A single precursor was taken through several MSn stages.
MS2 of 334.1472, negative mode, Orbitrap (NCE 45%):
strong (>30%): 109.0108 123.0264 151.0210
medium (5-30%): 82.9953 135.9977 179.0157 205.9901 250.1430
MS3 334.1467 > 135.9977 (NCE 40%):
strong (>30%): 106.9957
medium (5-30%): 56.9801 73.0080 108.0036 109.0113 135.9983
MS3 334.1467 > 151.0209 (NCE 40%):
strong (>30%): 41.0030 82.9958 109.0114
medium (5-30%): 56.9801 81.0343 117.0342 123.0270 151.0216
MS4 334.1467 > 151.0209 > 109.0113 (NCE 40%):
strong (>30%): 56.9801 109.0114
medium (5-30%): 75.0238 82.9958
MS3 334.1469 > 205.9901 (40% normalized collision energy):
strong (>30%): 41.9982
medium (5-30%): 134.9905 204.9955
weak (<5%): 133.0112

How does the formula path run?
C18H24NO3S- -(C9H20)-> C9H4NO3S-
{"adduct": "[M-H]-", "formula": "C18H25NO3S", "smiles": "CCCCC(CC)CN1C(=O)C(O)=C(C(C)=O)C1c1cccs1"}
